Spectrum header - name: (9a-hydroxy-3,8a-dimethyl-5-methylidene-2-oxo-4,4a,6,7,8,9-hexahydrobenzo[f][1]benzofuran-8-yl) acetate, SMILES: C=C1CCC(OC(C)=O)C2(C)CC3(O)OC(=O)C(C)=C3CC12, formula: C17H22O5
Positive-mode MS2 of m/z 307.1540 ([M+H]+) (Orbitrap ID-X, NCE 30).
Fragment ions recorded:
	'229.1227' '100'
	'201.1276' '75'
	'173.1326' '36'
	'187.0755' '33'
	'183.1169' '17'
	'145.1009' '16'
	'211.1121' '10'
	'131.0852' '9'
	'159.0797' '8'
	'159.1168' '8'
	'161.0597' '8'
	'219.1380' '7'
	'173.0966' '7'
